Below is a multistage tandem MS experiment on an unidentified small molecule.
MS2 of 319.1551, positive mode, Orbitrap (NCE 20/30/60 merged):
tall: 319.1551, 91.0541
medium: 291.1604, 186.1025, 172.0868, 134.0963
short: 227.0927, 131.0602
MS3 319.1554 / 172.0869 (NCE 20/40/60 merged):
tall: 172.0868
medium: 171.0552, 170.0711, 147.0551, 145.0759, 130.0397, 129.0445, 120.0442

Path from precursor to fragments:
C19H19N4O+, minus C9H9NO gives C10H10N3+
{"adduct": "[M+H]+", "formula": "C19H18N4O", "smiles": "O=C1CN(c2cnc3ccccc3n2)CCN1Cc1ccccc1"}
